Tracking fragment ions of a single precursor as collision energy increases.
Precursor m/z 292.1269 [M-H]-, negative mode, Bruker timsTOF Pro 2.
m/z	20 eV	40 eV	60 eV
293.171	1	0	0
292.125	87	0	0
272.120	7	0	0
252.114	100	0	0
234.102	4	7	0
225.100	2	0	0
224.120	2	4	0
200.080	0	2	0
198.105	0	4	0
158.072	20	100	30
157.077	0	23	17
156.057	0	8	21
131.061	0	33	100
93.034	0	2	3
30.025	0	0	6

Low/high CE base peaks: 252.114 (C15H14N3O-) / 131.061 (C8H7N2-).
Question: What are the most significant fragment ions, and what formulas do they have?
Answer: 252.114 C15H14N3O-; 158.072 C9H8N3-; 157.077 C10H9N2-; 156.057 C9H6N3-; 131.061 C8H7N2-
Question: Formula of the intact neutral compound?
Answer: C15H17F2N3O
Question: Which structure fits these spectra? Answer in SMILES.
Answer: Cc1ccc2ncnc(NC3CCCC(F)(F)C3O)c2c1
